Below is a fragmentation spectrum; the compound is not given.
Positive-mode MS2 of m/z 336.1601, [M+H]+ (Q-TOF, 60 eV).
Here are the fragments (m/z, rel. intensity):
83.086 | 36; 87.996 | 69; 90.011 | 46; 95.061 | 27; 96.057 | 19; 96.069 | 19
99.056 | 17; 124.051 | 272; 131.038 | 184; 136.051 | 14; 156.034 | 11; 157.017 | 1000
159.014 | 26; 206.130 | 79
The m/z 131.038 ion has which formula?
C5H8ClN2+
What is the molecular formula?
C16H22ClN5O
Anyone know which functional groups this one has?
amide; pyrazole; aryl chloride
Which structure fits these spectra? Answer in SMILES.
Cc1c(Cl)c(C(=O)Nc2cc(C3CCCCC3)nn2C)nn1C
